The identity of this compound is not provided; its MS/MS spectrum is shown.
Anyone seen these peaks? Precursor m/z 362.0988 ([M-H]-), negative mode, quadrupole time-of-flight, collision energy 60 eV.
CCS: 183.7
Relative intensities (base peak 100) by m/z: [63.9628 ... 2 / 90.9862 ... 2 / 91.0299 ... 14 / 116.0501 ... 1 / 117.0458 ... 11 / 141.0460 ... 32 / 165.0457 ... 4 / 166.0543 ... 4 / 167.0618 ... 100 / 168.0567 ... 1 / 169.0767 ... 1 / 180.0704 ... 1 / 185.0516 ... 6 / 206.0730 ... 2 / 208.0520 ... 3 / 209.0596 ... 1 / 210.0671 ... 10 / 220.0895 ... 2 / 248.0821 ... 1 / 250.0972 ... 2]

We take [M-H]-, so the intact neutral weighs 362.0988 + 1.0073 = 363.1061 Da.
Accurate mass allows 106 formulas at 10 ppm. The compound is C17H18FN3O3S (+2.2 ppm, 10 rings plus double bonds).
Fragment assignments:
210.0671 C12H8N3O-, loss of C5H9FO2S
208.0520 C12H6N3O-, loss of C5H11FO2S
185.0516 C11H6FN2-, loss of C6H11NO3S
167.0618 C11H7N2-, loss of C6H10FNO3S
165.0457 C11H5N2-, loss of C6H12FNO3S
141.0460 C9H5N2-, loss of C8H12FNO3S
117.0458 C7H5N2-, loss of C10H12FNO3S
91.0299 C5H3N2-, loss of C12H14FNO3S
Substructure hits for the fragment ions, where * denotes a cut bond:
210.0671 *NC(=O)c1cccnc1Nc1ccccc1*
208.0520 *NC(=O)c1cccnc1Nc1ccccc1*
185.0516 *c1cccnc1Nc1ccccc1F
167.0618 *c1ccccc1Nc1ncccc1*
With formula C17H18FN3O3S, the structure that explains the spectrum is O=C(NCC1CCS(=O)(=O)C1)c1cccnc1Nc1ccccc1F.
